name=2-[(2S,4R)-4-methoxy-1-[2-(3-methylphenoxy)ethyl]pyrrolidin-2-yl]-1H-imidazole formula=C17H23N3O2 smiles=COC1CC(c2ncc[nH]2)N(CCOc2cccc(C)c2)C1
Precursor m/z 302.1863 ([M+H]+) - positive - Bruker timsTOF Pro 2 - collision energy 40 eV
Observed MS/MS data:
78.034 42
91.055 44
93.058 37
94.066 999
96.081 133
107.086 43
127.100 24
135.081 120
202.123 991
234.150 674
Ion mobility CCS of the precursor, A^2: 173.9
